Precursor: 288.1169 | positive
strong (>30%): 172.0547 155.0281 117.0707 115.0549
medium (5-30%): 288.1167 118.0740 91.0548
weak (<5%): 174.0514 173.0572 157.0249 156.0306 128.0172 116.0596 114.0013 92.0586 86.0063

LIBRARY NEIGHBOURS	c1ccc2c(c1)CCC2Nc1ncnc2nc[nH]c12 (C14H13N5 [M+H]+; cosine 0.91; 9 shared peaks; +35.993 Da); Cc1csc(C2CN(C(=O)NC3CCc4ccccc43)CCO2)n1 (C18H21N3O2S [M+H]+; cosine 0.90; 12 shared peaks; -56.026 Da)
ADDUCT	[M+H]+
CANDIDATE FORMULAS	C15H17N3OS (+1.4 ppm), C7H21N5O3S2 (+3.6 ppm), C9H17ClF3N5 (-9.9 ppm); 31 CHNOPSFCl formulas within 10 ppm
FORMULA	C15H17N3OS
FRAGMENTS	172.0547 C6H10N3OS+, 155.0281 C6H7N2OS+, 117.0707 C9H9+, 115.0549 C9H7+, 91.0548 C7H7+
DIAGNOSTIC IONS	91.0548 = benzyl/tropylium
GROUPS	amide; benzene ring
NAME	N-(2,3-dihydro-1H-inden-1-yl)-3-methyl-5-(methylamino)-1,2-thiazole-4-carboxamide
SMILES	Cc1nsc(NC)c1C(=O)NC1CCc2ccccc21
INSTRUMENT	Bruker timsTOF Pro 2
COLLISION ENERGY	stepped 20/40/60 eV
CCS	170.6
